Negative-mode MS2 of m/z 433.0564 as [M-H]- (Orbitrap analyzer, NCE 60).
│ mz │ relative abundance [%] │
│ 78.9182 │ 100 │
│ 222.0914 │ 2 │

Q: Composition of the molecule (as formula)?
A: C23H19BrN2O2
Q: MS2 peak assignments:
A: 78.9182 Br-
Q: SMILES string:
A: c12cccc3c(N4CC(C(=O)Nc5ccccc5Br)CC4=O)ccc(c13)CC2
